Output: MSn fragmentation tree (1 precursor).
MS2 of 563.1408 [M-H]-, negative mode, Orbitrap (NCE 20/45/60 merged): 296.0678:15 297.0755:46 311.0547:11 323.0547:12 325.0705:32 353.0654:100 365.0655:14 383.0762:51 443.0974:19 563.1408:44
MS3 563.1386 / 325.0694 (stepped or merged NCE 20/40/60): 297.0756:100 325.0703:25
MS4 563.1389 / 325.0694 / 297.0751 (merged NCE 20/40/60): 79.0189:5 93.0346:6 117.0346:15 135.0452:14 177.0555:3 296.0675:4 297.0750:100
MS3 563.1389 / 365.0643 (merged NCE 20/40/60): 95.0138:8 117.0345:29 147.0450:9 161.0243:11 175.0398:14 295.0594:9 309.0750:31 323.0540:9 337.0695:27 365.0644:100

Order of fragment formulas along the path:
C26H27O14-, minus C8H14O8 gives C18H13O6-, minus CO gives C17H13O5-
C26H27O14-, minus C6H14O7 gives C20H13O7-
Question: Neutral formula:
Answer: C26H28O14
Question: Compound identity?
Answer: Vicenin 3
Question: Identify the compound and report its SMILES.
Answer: O=c1cc(-c2ccc(O)cc2)oc2c(C3OCC(O)C(O)C3O)c(O)c(C3OC(CO)C(O)C(O)C3O)c(O)c12
